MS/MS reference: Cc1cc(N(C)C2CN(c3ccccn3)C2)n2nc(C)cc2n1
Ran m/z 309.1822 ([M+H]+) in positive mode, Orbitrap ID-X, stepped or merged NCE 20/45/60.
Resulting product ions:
78.0336 6
96.0441 33
105.0445 8
131.0602 5
133.0759 50
135.0916 4
162.1026 10
177.1134 10
188.1184 4
203.1292 5
215.1294 15
309.1820 100
